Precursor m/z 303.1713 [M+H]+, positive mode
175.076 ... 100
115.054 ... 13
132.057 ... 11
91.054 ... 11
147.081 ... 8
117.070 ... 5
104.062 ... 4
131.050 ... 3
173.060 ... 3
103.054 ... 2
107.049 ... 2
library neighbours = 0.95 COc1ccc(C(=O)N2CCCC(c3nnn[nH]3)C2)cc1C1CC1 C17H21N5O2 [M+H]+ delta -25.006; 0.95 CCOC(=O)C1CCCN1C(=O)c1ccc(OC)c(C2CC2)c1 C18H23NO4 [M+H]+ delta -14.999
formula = C17H22N2O3
diagnostic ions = 91.054 = benzyl/tropylium
rdbe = 8
groups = amide, methoxy, benzene ring, pyrrolidine
smiles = COc1ccc(C(=O)N2CC(C)C(C(N)=O)C2)cc1C1CC1
instrument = Bruker timsTOF Pro 2
collision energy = 40 eV
ccs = 175.6
